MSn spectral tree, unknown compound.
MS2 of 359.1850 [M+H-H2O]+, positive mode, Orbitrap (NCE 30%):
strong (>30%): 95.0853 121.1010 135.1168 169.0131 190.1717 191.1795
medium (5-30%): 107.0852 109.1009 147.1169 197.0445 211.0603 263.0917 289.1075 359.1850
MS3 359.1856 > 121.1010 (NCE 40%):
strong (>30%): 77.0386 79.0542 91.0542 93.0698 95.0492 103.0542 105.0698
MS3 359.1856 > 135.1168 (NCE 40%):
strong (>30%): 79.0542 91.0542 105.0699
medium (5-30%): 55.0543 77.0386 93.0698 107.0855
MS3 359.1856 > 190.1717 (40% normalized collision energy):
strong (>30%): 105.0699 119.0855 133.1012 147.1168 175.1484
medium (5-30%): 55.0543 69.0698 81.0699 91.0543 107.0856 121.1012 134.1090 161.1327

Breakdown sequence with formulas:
C21H27O5+ -(C12H14O5)-> C9H13+
C21H27O5+ -(C11H12O5)-> C10H15+
C21H27O5+ -(C7H5O5)-> C14H22+
{"formula": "C21H28O6", "smiles": "CC12CCC3C(C)(C)C(O)CCC3(C)C1Cc1c(oc(C(=O)O)cc1=O)O2"}
